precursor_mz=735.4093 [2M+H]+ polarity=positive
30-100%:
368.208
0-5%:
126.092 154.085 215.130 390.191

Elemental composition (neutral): C20H25N5O2. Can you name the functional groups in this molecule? amide, lactam, benzene ring. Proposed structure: C(=O)(C(CC)N1CCCC1=O)N1CCn2c(Cc3ccccc3)nnc2C1. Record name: 1-(1-{3-benzyl-5H,6H,7H,8H-[1,2,4]triazolo[4,3-a]pyrazin-7-yl}-1-oxobutan-2-yl)pyrrolidin-2-one. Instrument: Bruker timsTOF Pro 2. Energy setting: 40 eV. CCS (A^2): 266.7.
